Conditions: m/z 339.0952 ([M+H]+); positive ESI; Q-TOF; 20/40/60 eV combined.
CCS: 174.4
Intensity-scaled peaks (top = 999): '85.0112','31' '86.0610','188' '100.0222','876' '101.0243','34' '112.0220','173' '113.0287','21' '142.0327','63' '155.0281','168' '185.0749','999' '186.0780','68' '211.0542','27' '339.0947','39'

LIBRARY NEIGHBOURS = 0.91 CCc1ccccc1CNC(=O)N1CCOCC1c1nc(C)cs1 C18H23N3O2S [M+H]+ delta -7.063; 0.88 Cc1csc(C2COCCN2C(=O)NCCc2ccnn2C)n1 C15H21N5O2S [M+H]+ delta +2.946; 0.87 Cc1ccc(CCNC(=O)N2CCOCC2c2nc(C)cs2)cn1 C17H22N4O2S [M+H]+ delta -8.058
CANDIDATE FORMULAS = C14H18N4O2S2 (+2.4 ppm), C8H21Cl2FN6OS (+6.1 ppm), C14H15FN4O3S (+9.0 ppm); 101 CHNOPSFCl formulas within 10 ppm
FORMULA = C14H18N4O2S2
SMILES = Cc1csc(C2COCCN2C(=O)NCCc2cscn2)n1
